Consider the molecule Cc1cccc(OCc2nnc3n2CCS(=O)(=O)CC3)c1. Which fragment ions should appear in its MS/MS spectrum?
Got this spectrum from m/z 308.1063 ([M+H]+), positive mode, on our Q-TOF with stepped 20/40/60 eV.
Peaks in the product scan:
Weak [below 5%]: 95.0608 96.0565 [C4H6N3+] 97.0640 108.0560 [C5H6N3+] 110.0712 [C5H8N3+] 121.0645 [C8H9O+] 134.0721 [C7H8N3+]. Medium [5-30%]: 122.0715 [C6H8N3+] 124.0511 [C5H6N3O+] 200.0492 [C7H10N3O2S+] 201.0573. Strong [above 30% of base peak]: 136.0874 [C7H10N3+] 308.1072 [C14H18N3O3S+].
